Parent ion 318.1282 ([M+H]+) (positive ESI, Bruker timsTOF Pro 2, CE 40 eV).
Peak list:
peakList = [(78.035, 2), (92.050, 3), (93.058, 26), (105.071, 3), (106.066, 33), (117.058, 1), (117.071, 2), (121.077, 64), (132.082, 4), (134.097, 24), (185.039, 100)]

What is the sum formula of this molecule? C16H19N3O2S
SMILES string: O=S(=O)(NCCc1ccccn1)N1CCc2ccccc2C1
